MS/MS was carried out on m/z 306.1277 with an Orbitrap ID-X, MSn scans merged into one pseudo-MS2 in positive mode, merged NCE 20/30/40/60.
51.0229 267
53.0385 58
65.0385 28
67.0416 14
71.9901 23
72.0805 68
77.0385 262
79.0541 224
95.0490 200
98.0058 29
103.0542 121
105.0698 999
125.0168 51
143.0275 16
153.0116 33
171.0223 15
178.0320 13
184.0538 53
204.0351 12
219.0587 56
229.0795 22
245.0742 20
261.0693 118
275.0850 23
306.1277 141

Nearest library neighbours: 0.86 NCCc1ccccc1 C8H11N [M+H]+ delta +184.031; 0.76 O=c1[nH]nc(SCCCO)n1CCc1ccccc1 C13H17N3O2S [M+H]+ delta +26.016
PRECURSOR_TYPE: [M+H]+
Which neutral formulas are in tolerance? C15H16F5N (+0.4 ppm), C7H21ClFN7OS (+1.1 ppm), C15H19N3O2S (+2.1 ppm), C13H24NO3PS (-3.4 ppm); 21 CHNOPSFCl formulas within 5 ppm
Empirical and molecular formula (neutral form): C15H19N3O2S
Annotate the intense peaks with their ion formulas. 261.0693 C13H13N2O2S+; 219.0587 C11H11N2OS+; 184.0538 C7H10N3OS+; 125.0168 C5H5N2S+; 105.0698 C8H9+; 103.0542 C8H7+; 79.0541 C6H7+; 77.0385 C6H5+
Proposed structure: C(=O)(Cn1c(CO)cnc1SCc1ccccc1C)NC
